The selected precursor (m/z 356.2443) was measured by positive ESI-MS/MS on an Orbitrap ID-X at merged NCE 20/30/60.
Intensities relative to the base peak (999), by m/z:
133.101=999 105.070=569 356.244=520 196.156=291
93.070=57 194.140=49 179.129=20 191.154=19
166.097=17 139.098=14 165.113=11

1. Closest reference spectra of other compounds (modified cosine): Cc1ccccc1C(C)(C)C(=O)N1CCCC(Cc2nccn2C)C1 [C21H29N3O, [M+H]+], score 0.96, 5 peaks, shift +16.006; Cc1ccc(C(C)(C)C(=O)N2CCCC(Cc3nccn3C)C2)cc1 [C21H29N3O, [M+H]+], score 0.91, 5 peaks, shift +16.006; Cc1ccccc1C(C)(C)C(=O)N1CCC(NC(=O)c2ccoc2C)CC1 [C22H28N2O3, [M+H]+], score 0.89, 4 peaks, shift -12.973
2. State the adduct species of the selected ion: [M+H]+
3. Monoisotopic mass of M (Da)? 355.2372
4. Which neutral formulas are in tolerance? C16H34FNO6 (0.0 ppm), C20H29N5O (-0.5 ppm), C20H37NS2 (+0.8 ppm), C19H33NO5 (+3.2 ppm), C17H30FN5O2 (-3.7 ppm); 9 CHNOPSFCl formulas within 5 ppm
5. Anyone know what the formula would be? C20H29N5O
6. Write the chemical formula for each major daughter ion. 196.156 C9H18N5+; 194.140 C9H16N5+; 133.101 C10H13+; 93.070 C7H9+
7. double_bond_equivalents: 9
8. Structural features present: amide, benzene ring, piperidine
9. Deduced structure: c1(C(C)(C)C(=O)N2CCC(c3nc(N(C)C)n[nH]3)CC2)ccc(C)cc1
